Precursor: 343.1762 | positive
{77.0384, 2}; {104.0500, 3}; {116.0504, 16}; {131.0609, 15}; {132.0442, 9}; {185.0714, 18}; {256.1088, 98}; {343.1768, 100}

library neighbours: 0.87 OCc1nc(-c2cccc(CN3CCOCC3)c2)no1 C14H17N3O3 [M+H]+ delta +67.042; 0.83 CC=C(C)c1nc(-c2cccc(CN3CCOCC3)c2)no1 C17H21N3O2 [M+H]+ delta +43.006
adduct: [M+H]+
neutral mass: 342.1692
formula: C18H22N4O3
smiles: O=C1CCC(c2nc(-c3cccc(CN4CCOCC4)c3)no2)CN1
instrument: Bruker timsTOF Pro 2
collision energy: 20/40/60 eV combined
ccs: 174.5
